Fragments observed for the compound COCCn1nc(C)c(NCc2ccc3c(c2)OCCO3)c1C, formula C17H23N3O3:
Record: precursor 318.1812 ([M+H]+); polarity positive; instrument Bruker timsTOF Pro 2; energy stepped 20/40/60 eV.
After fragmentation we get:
318.1815 10 | 149.0606 100 | 131.0499 2 | 123.0450 11 | 121.0656 5 | 105.0342 4 | 93.0705 2 | 91.0549 3 | 77.0390 9
